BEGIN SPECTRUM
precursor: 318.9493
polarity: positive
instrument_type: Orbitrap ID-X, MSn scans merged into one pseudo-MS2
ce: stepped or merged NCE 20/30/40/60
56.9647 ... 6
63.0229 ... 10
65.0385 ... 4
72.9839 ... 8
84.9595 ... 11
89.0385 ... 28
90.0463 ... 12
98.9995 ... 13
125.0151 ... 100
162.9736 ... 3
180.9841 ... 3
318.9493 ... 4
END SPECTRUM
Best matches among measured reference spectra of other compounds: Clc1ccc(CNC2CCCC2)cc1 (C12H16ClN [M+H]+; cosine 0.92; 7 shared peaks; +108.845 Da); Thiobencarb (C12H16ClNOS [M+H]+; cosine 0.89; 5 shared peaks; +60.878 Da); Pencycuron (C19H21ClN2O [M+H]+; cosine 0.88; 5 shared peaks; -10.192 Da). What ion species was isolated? [M+H]+. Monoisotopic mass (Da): 317.9421. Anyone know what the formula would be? C10H8ClIN2. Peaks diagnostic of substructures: 125.0151 = chlorobenzyl. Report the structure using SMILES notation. Clc1ccccc1Cn1cc(I)cn1.
